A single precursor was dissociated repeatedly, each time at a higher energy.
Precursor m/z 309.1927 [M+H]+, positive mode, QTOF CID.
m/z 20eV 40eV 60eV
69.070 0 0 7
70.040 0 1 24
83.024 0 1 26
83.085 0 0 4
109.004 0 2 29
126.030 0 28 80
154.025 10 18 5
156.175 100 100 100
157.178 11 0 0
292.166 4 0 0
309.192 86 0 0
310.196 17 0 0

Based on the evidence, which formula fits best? C15H24N4O3. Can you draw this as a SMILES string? CC(C)CCC1CCN(C(=O)c2[nH]c(=O)[nH]c(=O)c2N)CC1.
